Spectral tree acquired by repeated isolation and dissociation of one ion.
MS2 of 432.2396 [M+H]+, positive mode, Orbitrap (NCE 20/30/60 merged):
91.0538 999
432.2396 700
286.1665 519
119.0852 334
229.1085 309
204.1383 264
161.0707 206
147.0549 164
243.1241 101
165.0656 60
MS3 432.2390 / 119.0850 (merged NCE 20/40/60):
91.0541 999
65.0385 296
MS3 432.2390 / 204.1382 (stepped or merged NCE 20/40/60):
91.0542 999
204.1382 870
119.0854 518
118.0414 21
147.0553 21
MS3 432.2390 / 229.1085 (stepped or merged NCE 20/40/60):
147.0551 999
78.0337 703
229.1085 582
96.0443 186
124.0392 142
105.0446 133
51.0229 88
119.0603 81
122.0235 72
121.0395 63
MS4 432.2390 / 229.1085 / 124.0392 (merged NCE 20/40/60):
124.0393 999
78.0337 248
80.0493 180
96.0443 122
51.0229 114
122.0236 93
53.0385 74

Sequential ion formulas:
C25H30N5O2+, minus C16H19N5O2 gives C9H11+
C25H30N5O2+, minus C12H12N4O gives C13H18NO+
C25H30N5O2+, minus C13H17NO gives C12H13N4O+
1. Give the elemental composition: C25H29N5O2
2. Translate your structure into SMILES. CCC(C(=O)N1CCCN(c2ncccc2-c2nc(C3CC3)no2)CC1)c1ccccc1
3. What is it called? 1-{4-[3-(3-CYCLOPROPYL-1,2,4-OXADIAZOL-5-YL)PYRIDIN-2-YL]-1,4-DIAZEPAN-1-YL}-2-PHENYLBUTAN-1-ONE
